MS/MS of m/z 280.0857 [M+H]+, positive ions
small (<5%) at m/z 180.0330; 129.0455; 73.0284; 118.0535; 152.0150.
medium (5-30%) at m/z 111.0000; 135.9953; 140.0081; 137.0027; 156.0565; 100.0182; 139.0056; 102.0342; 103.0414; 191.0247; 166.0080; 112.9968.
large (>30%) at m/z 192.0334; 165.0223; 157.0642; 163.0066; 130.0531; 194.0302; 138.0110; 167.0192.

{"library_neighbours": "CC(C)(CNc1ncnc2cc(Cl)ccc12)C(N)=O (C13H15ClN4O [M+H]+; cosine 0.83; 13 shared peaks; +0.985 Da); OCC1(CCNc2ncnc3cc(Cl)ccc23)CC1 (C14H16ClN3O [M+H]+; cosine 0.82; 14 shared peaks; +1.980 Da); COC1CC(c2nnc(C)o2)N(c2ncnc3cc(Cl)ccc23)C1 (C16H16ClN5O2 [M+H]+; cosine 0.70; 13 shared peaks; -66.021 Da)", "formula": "C13H14ClN3O2", "precursor_ion": "C13H15ClN3O2+", "fragments": "192.0334 C9H7ClN3+; 180.0330 C8H7ClN3+; 165.0223 C8H6ClN2+; 163.0066 C8H4ClN2+; 130.0531 C8H6N2+; 129.0455 C8H5N2+; 73.0284 C3H5O2+", "groups": "ester, benzene ring, pyrimidine, aryl chloride", "smiles": "O=C(CCNc1ncnc2cc(Cl)ccc12)OCC", "instrument": "Bruker timsTOF Pro 2", "collision_energy": "60 eV", "ccs": "163.6"}
